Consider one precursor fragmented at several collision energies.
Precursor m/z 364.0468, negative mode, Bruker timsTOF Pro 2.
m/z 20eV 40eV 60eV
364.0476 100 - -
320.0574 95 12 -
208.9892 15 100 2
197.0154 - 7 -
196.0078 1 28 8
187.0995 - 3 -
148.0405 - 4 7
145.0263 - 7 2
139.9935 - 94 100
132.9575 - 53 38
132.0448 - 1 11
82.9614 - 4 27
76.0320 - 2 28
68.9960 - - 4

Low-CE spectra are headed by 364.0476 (C14H13F3NO5S-); high-CE spectra are headed by 139.9935 (C6H4O2S-).
adduct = [M-H]-
formula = C14H14F3NO5S
name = 1-(4-trifluoromethanesulfonylbenzoyl)piperidine-3-carboxylic acid
smiles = O=C(O)C1CCCN(C(=O)c2ccc(S(=O)(=O)C(F)(F)F)cc2)C1
